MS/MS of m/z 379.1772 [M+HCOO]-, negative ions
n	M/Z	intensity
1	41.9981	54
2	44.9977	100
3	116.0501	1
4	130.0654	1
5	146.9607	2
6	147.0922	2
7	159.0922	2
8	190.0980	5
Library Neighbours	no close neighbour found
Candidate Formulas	C20H22N4O (-1.1 ppm), C19H26O5 (+2.9 ppm), C13H19FN10 (+3.5 ppm), C9H24F2N6O5 (+4.1 ppm); 16 CHNOPSFCl formulas within 5 ppm
Formula	C20H22N4O
Fragments	190.0980 C10H12N3O-, 41.9981 CNO-
Smiles	O=C(NCCc1c[nH]c2ccccc12)c1ccc(NCC2CC2)nc1
Name	6-[(cyclopropylmethyl)amino]-N-[2-(1H-indol-3-yl)ethyl]pyridine-3-carboxamide
Instrument	Orbitrap ID-X
Collision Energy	60% (normalized)
